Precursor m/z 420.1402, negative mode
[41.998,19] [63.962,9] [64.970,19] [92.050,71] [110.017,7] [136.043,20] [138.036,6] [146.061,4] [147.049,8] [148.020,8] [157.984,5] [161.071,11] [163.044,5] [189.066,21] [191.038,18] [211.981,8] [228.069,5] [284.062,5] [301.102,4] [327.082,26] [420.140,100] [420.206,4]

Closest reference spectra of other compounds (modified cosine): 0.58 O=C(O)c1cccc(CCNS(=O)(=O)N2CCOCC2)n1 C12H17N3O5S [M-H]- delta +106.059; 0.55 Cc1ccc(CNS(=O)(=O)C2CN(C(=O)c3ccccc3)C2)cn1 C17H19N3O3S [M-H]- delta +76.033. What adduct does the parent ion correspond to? [M-H]-. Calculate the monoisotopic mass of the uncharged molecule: 421.1472. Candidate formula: C20H24FN3O4S. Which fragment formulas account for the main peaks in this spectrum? 327.082 C14H16FN2O4S-, 189.066 C10H9N2O2-, 136.043 C4H10NO2S-, 92.050 C6H6N-, 64.970 HO2S-. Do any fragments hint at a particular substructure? 41.998 = cyanate. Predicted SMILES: CCN(CC)S(=O)(=O)c1cc(C(=O)NC(C)C(=O)Nc2ccccc2)ccc1F. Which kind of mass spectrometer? Orbitrap ID-X. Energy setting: NCE 20/45/60 merged.
